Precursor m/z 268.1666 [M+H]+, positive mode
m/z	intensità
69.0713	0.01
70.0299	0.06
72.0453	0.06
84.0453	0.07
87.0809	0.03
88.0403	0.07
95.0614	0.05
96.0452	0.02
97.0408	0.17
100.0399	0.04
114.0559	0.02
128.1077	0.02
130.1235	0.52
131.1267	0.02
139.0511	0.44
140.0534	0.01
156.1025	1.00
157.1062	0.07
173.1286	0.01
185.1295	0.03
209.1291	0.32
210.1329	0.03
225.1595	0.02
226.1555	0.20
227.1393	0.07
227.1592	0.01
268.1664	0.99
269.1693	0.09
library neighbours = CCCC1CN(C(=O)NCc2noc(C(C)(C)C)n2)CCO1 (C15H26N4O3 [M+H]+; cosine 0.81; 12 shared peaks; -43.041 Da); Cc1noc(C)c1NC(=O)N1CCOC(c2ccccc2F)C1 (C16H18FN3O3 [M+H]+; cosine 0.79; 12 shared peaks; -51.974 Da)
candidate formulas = C13H21N3O3 (+3.9 ppm), C11H18FN7 (-5.4 ppm), C8H22ClN7O (+7.1 ppm), C7H22N7O2P (+7.7 ppm), C10H25N3O3S (-8.8 ppm); 11 CHNOPSFCl formulas within 10 ppm
formula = C13H21N3O3
fragments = 156.1025 C8H14NO2+; 139.0511 C6H7N2O2+; 130.1235 C7H16NO+
rdbe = 5
smiles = CCCC1CN(C(=O)NCc2cnc(C)o2)CCO1
instrument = Bruker timsTOF Pro 2
collision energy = 20 eV
